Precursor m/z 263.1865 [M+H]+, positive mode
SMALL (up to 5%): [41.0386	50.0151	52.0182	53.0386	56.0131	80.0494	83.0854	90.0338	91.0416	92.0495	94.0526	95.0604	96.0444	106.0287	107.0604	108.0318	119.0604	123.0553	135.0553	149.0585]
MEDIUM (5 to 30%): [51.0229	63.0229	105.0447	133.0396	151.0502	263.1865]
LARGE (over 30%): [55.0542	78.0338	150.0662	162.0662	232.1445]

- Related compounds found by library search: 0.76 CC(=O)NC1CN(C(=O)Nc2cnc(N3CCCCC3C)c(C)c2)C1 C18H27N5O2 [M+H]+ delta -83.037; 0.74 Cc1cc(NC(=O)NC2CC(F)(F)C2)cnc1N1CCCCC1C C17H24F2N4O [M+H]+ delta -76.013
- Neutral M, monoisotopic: 262.1794
- MolecularFormula: C14H22N4O
- What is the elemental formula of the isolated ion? C14H23N4O+
- For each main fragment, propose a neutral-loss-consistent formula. 232.1445 C13H18N3O+, 162.0662 C8H8N3O+, 150.0662 C7H8N3O+
- Loss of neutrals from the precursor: CH5N (methylamine) to 232.1445
- Groups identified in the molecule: urea, pyridine, piperidine
- Molecular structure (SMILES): CNC(=O)Nc1cnc(N2CCCCC2C)c(C)c1
- Instrument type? Orbitrap ID-X, MSn scans merged into one pseudo-MS2
- Collision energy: merged NCE 20/30/40/60
